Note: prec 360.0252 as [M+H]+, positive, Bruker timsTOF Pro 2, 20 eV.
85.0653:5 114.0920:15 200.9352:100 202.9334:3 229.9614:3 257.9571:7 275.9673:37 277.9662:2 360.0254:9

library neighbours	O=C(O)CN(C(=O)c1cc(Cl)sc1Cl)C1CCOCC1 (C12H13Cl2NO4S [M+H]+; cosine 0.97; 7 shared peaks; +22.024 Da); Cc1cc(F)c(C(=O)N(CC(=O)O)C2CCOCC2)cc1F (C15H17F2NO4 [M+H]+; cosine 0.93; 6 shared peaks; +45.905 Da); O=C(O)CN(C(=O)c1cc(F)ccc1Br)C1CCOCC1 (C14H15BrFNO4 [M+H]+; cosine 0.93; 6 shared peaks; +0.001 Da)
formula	C14H15BrFNO4
smiles	c1(F)cc(C(=O)N(CC(=O)O)C2CCOCC2)ccc1Br
